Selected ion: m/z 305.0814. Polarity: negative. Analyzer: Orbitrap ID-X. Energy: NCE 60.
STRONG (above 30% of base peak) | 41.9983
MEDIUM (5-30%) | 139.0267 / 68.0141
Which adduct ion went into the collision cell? [M-H]-. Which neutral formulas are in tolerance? C7H14F4N6OS (+0.3 ppm), C9H12F2N6O4 (-0.4 ppm), C14H15ClN4O2 (+1.1 ppm), C12H11FN6O3 (+3.3 ppm), C13H20Cl2N2O2 (-4.9 ppm); 32 CHNOPSFCl formulas within 5 ppm. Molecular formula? C14H15ClN4O2. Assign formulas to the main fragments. 139.0267 C4H3N4O2-, 41.9983 CNO-. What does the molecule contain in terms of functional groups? amide; benzene ring; aryl chloride. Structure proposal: c1(Cl)cccc(C2(C(=O)NCc3n[nH]c(=O)[nH]3)CCC2)c1.
